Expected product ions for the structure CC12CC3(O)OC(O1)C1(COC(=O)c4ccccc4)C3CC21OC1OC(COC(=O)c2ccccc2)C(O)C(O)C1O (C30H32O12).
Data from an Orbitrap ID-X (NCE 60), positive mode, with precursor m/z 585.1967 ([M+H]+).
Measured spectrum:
53.038,"0.037" (C4H5+)
77.038,"0.042" (C6H5+)
79.054,"0.043" (C6H7+)
81.033,"0.084" (C5H5O+)
95.049,"0.139" (C6H7O+)
97.028,"0.037" (C5H5O2+)
105.033,"1.000" (C7H5O+)
105.070,"0.077" (C8H9+)
121.065,"0.058" (C8H9O+)
123.080,"0.039" (C8H11O+)
133.065,"0.085" (C9H9O+)
151.075,"0.034" (C9H11O2+)
